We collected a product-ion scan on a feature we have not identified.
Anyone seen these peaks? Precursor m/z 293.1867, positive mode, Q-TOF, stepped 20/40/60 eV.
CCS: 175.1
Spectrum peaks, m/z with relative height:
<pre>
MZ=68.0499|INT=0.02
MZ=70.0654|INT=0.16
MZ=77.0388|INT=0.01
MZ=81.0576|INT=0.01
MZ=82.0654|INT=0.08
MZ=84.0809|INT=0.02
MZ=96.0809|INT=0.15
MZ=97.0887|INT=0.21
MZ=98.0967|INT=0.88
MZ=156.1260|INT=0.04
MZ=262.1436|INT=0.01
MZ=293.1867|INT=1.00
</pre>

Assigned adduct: [M+H]+. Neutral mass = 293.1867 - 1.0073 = 292.1794 Da.
14 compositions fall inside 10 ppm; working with C16H24N2O3 (+2.5 ppm; RDBE 6).
Key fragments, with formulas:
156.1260 C8H16N2O+, loss of C8H9O2
98.0967 C6H12N+, loss of C10H13NO3
97.0887 C6H11N+, loss of C10H14NO3
96.0809 C6H10N+, loss of C10H15NO3
82.0654 C5H8N+, loss of C11H17NO3
70.0654 C4H8N+, loss of C12H17NO3
Substructure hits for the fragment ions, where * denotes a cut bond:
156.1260 *CC(=O)NC1CCCN(C)C1
98.0967 *C1CCCN(C)C1
97.0887 *C1CCCN(C)C1
96.0809 *C1CCCN(C)C1
Confirmed: CCOc1ccccc1OCC(=O)NC1CCCN(C)C1 (C16H24N2O3).
